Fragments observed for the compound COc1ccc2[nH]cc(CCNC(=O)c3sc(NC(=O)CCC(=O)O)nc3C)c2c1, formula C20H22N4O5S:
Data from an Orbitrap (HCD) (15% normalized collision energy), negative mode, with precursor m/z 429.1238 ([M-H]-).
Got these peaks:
# m, 5-30%
157.0067	385.1331 [C19H21N4O3S-]
# s, 30-100%
271.1076	98.0239 [C4H4NO2-]	113.0171 [C4H5N2S-]
